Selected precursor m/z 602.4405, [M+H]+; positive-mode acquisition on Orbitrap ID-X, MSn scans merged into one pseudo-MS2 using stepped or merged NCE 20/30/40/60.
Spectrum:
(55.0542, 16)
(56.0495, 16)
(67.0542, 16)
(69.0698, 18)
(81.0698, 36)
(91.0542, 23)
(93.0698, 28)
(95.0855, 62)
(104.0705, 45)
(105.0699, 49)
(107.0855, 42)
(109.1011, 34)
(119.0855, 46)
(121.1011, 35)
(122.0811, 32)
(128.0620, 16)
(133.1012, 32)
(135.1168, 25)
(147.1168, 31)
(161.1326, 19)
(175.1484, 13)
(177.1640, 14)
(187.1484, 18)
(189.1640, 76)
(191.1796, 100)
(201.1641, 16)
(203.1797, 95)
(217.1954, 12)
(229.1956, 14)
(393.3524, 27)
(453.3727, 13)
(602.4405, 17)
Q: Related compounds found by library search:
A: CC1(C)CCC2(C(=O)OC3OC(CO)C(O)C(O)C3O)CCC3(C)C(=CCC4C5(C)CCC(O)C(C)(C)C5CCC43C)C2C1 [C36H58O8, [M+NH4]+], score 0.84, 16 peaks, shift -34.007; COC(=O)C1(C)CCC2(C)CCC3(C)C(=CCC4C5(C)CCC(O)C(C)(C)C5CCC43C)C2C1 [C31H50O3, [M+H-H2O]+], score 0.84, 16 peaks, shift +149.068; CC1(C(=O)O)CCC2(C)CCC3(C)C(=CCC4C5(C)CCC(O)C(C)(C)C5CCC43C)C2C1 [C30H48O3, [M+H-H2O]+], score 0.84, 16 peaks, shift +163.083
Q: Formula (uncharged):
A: C36H59NO6
Q: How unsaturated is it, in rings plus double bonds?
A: 8
Q: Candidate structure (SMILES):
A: C12CCC3C4(C)CCC(OC(C)=O)C(C)(C)C4CCC3(C)C1(C)CCC1(C(=O)OCC(N)(CO)CO)CCC(C(=C)C)C21
